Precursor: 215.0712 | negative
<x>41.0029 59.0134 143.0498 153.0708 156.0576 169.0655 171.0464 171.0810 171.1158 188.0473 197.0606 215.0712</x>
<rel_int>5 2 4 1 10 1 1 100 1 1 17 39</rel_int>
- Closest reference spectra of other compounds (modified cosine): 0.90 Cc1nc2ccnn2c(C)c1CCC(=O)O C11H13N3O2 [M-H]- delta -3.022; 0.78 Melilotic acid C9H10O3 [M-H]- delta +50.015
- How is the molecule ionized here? [M-H]-
- Top-ranked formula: C13H12O3
- Looking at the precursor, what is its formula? C13H11O3-
- What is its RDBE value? 8
- Translate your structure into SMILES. c1(CCC(=O)O)ccc2ccccc2c1O
- Instrument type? Orbitrap ID-X
- Collision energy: NCE 20/30/60 merged
